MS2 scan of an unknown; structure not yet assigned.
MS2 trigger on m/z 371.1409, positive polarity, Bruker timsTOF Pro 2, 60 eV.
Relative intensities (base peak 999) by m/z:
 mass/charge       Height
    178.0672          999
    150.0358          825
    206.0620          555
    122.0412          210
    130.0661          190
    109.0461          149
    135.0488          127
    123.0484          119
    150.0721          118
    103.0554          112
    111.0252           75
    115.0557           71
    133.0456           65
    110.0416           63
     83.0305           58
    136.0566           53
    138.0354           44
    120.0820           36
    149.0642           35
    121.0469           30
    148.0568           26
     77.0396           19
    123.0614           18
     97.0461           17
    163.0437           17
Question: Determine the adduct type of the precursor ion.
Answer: [M+H]+
Question: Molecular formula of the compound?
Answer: C20H19FN2O4
Question: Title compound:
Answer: 2-{[2-fluoro-5-(2-oxopyrrolidin-1-yl)phenyl]formamido}-3-phenylpropanoic acid
Question: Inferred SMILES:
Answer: c1ccc(CC(NC(=O)c2cc(N3CCCC3=O)ccc2F)C(=O)O)cc1
